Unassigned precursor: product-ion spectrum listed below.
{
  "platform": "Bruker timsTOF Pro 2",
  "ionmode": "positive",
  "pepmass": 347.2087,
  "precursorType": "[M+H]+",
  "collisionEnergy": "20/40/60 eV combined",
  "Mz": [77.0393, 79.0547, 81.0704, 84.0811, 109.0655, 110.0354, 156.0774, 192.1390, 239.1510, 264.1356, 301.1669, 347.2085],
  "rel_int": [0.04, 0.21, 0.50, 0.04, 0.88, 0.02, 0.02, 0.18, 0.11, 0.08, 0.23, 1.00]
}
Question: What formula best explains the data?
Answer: C18H26N4O3
Question: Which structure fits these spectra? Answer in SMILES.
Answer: C1CC(n2[nH]cc(C(=O)OCC)c2=N)CCN1C(=O)C1=CCCCC1
